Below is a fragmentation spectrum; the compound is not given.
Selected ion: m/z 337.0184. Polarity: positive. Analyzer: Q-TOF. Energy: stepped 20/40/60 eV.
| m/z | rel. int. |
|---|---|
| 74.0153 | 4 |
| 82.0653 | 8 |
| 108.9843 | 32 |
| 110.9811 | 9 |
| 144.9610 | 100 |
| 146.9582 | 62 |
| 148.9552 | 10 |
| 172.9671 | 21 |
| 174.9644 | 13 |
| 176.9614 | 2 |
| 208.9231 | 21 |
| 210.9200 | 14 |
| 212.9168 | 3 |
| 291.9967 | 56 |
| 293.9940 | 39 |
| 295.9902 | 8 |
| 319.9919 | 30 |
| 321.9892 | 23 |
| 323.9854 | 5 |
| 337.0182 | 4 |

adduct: [M+H]+
formula: C12H14Cl2N2O3S
smiles: c1cc(Cl)c(Cl)cc1S(=O)(=O)N1CC(C)C(C(N)=O)C1
